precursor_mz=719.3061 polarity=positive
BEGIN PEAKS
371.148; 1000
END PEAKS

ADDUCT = [2M+Na]+
NEUTRAL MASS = 348.1586
FORMULA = C20H20N4O2
FRAGMENTS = 371.148 C20H20N4NaO2+
RDBE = 13
INSTRUMENT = Bruker timsTOF Pro 2
COLLISION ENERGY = 40 eV
CCS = 260.9
